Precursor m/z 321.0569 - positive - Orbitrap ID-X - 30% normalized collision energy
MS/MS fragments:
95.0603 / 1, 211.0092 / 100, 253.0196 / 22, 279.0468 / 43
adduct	[M+H]+
candidate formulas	C20H5FN4 (-0.6 ppm), C14H13ClN4OS (-0.7 ppm), C8H12ClF3N4O4 (-0.9 ppm), C12H9FN6O2S (+1.4 ppm), C11H19ClF2O2S2 (+4.1 ppm); 48 CHNOPSFCl formulas within 5 ppm
formula	C14H13ClN4OS
fragments	279.0468 C12H12ClN4S+; 253.0196 C11H10ClN2OS+; 211.0092 C9H8ClN2S+
smiles	CC(=O)N(CCn1cccn1)c1nc2c(Cl)cccc2s1
